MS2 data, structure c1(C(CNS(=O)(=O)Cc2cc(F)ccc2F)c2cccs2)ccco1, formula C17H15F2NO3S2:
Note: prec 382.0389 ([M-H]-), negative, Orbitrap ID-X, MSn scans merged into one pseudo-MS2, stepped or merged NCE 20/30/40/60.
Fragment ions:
+ (≤ 5 %): [89.0396 [C7H5-]]
++ (5–30 %): [82.9960 [C4H3S-] 106.9960 [C6H3S-] 56.9803 186.0026 [C7H5FNO2S-] 382.0380 [C17H14F2NO3S2-] 133.0116 [C8H5S-] 110.0412 138.0360 120.0040]
+++ (> 30 %): [135.0272 [C8H7S-] 163.0216]
